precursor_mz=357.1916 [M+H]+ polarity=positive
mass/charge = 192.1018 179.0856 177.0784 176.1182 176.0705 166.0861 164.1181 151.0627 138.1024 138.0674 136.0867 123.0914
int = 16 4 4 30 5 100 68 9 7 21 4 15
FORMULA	C19H24N4O3
FRAGMENTS	192.1018 C11H14NO2+; 176.1182 C10H14N3+; 166.0861 C9H12NO2+; 164.1181 C9H14N3+; 138.0674 C8H10O2+
SMILES	COc1cc(OC)cc(N2CCC(N(C)c3nc(C)cc(C)n3)C2=O)c1
INSTRUMENT	Orbitrap ID-X
COLLISION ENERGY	NCE 60%
